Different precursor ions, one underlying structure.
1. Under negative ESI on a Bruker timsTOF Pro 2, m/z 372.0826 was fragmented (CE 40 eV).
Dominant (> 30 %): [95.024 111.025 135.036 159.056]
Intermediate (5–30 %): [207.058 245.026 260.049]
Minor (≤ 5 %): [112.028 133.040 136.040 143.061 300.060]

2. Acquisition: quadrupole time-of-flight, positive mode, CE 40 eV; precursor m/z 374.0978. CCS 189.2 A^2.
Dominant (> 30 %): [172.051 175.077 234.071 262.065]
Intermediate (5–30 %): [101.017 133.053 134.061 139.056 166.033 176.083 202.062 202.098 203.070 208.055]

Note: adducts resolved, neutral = 373.0899 from 372.0826 as [M-H]-; 373.0905 from 374.0978 as [M+H]+.
Assigned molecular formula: C18H16FN3O3S. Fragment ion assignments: from the [M+H]+ precursor, 262.065 C12H12N3O2S+; 139.056 C8H8FO+. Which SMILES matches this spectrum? COc1ccc(-c2nsc(NC(=O)C(C)Oc3ccccc3F)n2)cc1.
